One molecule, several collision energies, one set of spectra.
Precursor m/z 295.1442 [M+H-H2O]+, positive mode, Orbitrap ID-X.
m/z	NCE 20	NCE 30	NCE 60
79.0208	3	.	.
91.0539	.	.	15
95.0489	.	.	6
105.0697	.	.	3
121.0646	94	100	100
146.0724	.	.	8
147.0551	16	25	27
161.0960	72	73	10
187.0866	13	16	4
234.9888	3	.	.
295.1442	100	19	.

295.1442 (C18H19N2O2+) rules the low-energy spectrum, and 121.0646 (C8H9O+) rules the high-energy one.
1. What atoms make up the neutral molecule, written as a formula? C18H20N2O3
2. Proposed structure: c1(NCC(C)(O)Cc2ccc(OC)cc2)nc2ccccc2o1
